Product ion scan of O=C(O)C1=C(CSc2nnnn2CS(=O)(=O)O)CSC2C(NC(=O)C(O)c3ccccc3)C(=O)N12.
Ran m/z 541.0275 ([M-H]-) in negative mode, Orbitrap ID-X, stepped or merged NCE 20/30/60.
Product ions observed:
mz,intensity,formula
69.0090,9,
72.9861,55,
73.9701,11,
79.9569,36,O3S-
80.9647,100,HO3S-
102.9967,17,
132.9709,13,
134.9866,21,
135.9818,11,
193.9565,10,
194.9644,72,
208.0429,7,C10H10NO2S-
262.0062,80,
305.9782,5,
497.0359,44,C17H17N6O6S3-
541.0259,64,C18H17N6O8S3-
